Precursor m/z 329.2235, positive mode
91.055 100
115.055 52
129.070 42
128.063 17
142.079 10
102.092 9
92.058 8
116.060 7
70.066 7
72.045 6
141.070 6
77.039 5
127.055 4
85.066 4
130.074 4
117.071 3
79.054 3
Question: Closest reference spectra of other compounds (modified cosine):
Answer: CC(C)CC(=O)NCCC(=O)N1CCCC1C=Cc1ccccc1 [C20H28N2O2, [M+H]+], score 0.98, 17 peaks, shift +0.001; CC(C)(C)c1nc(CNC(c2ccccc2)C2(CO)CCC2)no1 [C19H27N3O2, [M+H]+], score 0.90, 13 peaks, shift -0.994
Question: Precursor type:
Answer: [M+H]+
Question: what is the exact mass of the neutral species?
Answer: 328.2151
Question: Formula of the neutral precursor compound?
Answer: C20H28N2O2
Question: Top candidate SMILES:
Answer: CC(C)(C)C(=O)NCCC(=O)N1CCCC1C=Cc1ccccc1
Question: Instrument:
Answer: Bruker timsTOF Pro 2
Question: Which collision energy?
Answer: 60 eV
Question: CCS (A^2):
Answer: 190.5
